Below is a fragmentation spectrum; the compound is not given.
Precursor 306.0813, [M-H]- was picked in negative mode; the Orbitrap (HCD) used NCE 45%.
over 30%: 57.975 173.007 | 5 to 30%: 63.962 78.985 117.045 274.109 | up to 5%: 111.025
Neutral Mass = 307.0892
Fragments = 117.045 C7H5N2-
Formula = C16H13N5S
Rdbe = 13
Groups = benzene ring; pyridine; imidazole
Smiles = Cc1nc2ccccn2c1-c1n[nH]c(=S)n1-c1ccccc1
